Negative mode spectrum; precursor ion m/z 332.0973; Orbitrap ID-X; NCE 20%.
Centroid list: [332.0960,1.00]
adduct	[M-H]-
candidate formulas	C18H15N5S (-0.7 ppm), C10H25ClN3O3PS (+0.9 ppm), C19H21Cl2N (-1.6 ppm), C8H21FN5O4PS (+3.0 ppm), C20H16ClN3 (+3.9 ppm); 30 CHNOPSFCl formulas within 5 ppm
formula	C18H15N5S
